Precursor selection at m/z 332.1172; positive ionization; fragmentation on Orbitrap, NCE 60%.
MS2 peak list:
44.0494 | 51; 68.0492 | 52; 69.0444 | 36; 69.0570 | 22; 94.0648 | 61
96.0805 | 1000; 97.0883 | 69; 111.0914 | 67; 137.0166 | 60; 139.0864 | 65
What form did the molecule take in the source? [M+H]+
Identify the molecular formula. C15H17N5O2S
Ion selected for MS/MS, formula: C15H18N5O2S+
What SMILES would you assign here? Cc1noc(C2CCCCN2Cc2nc(-c3cccs3)no2)n1
State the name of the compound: 2-(3-METHYL-1,2,4-OXADIAZOL-5-YL)-1-{[3-(THIOPHEN-2-YL)-1,2,4-OXADIAZOL-5-YL]METHYL}PIPERIDINE
